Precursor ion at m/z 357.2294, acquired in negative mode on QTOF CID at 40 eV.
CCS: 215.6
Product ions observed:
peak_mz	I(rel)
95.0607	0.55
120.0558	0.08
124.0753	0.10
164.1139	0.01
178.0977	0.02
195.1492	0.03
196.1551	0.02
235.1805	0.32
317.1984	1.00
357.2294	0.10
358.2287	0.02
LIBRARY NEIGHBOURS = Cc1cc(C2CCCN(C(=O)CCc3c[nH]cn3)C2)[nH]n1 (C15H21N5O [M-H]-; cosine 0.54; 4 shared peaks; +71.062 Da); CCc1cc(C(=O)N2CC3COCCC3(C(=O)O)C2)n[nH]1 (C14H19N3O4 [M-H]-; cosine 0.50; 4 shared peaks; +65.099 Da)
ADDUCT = [M-H]-
FORMULA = C20H30N4O2
FRAGMENTS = 317.1984 C17H25N4O2-; 235.1805 C14H23N2O-; 195.1492 C11H19N2O-; 124.0753 C7H10NO-; 120.0558 C6H6N3-; 95.0607 C5H7N2-
SMILES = Cc1nc(C(=O)N2CC(C)CN(C(=O)C3(C4CC4)CC3)CC2C)c(C)[nH]1
